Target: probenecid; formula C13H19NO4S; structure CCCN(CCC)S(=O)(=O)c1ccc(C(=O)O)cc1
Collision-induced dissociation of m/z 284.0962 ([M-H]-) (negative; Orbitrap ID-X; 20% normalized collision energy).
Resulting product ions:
63.962 (4, O2S-), 64.970 (18, HO2S-), 139.993 (8, C6H4O2S-), 141.001 (100, C6H5O2S-), 164.074 (15, C6H14NO2S-), 198.058 (94, C9H12NO2S-), 240.105 (12, C12H18NO2S-), 284.095 (64, C13H18NO4S-)
